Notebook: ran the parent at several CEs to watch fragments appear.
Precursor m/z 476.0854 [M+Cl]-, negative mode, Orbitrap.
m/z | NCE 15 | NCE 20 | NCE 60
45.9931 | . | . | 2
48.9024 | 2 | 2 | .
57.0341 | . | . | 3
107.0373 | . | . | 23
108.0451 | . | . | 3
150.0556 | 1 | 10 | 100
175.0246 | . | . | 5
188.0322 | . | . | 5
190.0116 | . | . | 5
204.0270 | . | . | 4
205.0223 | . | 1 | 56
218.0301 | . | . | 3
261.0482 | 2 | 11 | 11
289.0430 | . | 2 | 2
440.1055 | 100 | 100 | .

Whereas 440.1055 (C19H17F3N3O6-) is the most intense fragment under gentle conditions, 150.0556 (C8H8NO2-) prevails under harsh ones.
Question: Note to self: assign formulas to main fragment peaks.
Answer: 440.1055 C19H17F3N3O6-; 150.0556 C8H8NO2-
Question: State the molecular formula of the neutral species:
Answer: C19H18F3N3O6
Question: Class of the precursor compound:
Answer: Benzenoids > Benzene and substituted derivatives > Anilides
Question: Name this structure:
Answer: Andarine
Question: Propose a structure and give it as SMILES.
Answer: CC(=O)Nc1ccc(OCC(C)(O)C(=O)Nc2ccc([N+](=O)[O-])c(C(F)(F)F)c2)cc1
